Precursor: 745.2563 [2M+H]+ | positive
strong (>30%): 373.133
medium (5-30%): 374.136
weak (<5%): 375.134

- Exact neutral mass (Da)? 372.1256
- Neutral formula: C18H20N4O3S
- Which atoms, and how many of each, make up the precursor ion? C36H41N8O6S2+
- Instrument: Bruker timsTOF Pro 2
- Energy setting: 40 eV
- Collision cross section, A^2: 265.8
